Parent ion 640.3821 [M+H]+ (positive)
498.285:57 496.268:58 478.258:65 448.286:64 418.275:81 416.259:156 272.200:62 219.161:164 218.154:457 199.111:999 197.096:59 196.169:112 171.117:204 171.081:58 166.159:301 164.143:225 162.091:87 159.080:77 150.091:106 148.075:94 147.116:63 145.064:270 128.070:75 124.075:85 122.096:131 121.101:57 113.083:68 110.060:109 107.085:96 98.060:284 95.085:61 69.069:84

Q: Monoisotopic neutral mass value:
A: 639.3771
Q: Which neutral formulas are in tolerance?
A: C32H55FN5O3PS (+0.2 ppm), C31H59FNO7PS (+2.2 ppm), C35H55F2NO5S (-3.2 ppm), C37H53NO8 (-3.6 ppm), C30H56Cl2F5N3O (+4.3 ppm); 155 CHNOPSFCl formulas within 5 ppm
Q: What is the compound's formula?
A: C37H53NO8
Q: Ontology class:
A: Phenylpropanoids and polyketides > Macrolides and analogues > Milbemycins
Q: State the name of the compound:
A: Moxidectin
Q: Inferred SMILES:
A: CON=C1CC2(CC3CC(CC=C(C)CC(C)C=CC=C4COC5C(O)C(C)=CC(C(=O)O3)C45O)O2)OC(C(C)=CC(C)C)C1C
Q: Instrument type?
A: Orbitrap ID-X
Q: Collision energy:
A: 20% (normalized)
